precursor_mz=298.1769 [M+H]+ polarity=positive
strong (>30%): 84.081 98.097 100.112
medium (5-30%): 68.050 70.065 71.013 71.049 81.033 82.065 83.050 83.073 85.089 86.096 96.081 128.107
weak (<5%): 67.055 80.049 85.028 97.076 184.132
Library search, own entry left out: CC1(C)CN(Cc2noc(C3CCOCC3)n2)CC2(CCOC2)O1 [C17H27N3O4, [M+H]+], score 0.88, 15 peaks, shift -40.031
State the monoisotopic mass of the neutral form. 297.1689
Proposed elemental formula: C14H23N3O4
Deduce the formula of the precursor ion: C14H24N3O4+
Deduced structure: n1c(CN2CC(C)(C)OC3(CCOC3)C2)noc1COC
Instrument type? Bruker timsTOF Pro 2
Which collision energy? 60 eV
CCS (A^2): 168.1
